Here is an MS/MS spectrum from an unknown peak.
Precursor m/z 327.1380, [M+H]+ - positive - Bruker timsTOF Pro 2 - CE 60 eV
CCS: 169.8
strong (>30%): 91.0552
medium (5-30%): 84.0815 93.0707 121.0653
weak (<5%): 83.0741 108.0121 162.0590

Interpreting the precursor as [M+H]+ gives M = 327.1380 - 1.0073, i.e. 326.1307 Da.
Q: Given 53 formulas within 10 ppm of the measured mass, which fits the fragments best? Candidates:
C13H16F2N6O2 +1.4 ppm, 100%
C15H22N2O4S +2.1 ppm, 100%
C10H17F3N6O3 -2.1 ppm, 100%
In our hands C15H22N2O4S and C13H16F2N6O2 covered the product ions equally; we went with C15H22N2O4S (+2.1 ppm, RDBE 6).
Formulas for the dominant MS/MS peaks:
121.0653 C8H9O+, loss of C7H14N2O3S
93.0707 C7H9+, loss of C8H14N2O4S
91.0552 C7H7+, loss of C8H16N2O4S; benzyl/tropylium
84.0815 C5H10N+, loss of C10H13NO4S; tetrahydropyridinium (piperidine type)
Matched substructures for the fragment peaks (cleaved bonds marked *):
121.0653 *Cc1ccccc1OC
93.0707 *Cc1ccccc1*
91.0552 *Cc1ccccc1*
84.0815 *C1CCN(*)CC1
The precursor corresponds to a C15H22N2O4S species with structure COc1ccccc1CC(=O)NC1CCN(S(C)(=O)=O)CC1.
